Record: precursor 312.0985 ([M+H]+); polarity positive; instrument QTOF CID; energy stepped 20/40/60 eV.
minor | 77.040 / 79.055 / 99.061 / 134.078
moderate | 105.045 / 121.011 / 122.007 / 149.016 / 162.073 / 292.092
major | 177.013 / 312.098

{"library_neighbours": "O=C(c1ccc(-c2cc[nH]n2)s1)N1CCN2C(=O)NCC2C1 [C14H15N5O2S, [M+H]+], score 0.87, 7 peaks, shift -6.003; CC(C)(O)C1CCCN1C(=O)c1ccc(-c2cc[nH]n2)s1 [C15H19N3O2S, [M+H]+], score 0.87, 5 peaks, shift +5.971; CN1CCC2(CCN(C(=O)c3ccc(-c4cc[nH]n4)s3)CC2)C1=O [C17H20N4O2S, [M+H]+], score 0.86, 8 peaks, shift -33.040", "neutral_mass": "311.0904", "formula": "C14H15F2N3OS", "groups": "amide, piperidine, thiophene, pyrazole", "smiles": "CC1CCC(F)(F)CN1C(=O)c1ccc(-c2cc[nH]n2)s1"}
